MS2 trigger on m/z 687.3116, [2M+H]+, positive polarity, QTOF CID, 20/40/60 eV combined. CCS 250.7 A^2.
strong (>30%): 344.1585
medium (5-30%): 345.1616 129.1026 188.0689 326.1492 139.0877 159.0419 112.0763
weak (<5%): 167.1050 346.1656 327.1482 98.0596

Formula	C16H20F3N3O2
Groups	amide, lactam, secondary amine, benzene ring, trifluoromethyl
Smiles	CN1CC(NC(=O)CNC(c2ccccc2)C(F)(F)F)CCC1=O
